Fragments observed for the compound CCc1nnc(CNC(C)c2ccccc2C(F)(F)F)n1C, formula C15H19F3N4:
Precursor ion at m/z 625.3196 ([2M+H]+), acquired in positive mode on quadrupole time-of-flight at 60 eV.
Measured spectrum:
112.087 999
124.087 94
141.114 130
153.052 26
313.161 25
